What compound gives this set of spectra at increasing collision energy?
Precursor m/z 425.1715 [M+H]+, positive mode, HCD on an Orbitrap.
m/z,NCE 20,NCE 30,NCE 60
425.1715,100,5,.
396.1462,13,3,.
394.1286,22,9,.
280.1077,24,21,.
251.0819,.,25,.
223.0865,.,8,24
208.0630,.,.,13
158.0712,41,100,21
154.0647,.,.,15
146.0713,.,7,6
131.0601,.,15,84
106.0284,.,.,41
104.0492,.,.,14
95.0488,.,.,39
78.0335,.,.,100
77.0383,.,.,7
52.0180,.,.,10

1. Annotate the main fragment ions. 394.1286 C23H16N5O2+, 280.1077 C16H14N3O2+, 251.0819 C15H11N2O2+, 223.0865 C14H11N2O+, 158.0712 C9H8N3+
2. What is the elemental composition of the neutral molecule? C24H20N6O2
3. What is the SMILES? Cc1ccc(-c2cc(C(=O)NCc3nncn3-c3ccccc3)c3c(C)noc3n2)cc1
